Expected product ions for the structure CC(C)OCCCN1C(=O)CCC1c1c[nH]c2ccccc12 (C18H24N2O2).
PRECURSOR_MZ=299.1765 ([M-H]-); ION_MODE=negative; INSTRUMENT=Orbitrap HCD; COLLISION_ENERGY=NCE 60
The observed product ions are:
Big peaks [above 30% of base peak]:
156.081
Mid-size peaks [5-30%]:
83.013 128.050 154.065 155.073
